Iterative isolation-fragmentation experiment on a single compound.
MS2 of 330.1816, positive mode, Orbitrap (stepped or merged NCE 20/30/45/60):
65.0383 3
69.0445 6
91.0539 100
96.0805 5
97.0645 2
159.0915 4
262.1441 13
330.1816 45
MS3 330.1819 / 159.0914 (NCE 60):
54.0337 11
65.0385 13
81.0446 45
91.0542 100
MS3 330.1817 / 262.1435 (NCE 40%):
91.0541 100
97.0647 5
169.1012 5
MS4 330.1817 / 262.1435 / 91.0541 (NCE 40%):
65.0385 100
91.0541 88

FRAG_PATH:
C18H24N3O3+, minus C3H4N2 gives C15H20NO3+, minus C8H13NO3 gives C7H7+
1. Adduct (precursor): [M+H]+
2. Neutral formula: C18H23N3O3
3. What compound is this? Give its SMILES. O=C(COCc1ccccc1)NC1CC(Cn2ccnc2)CC1O
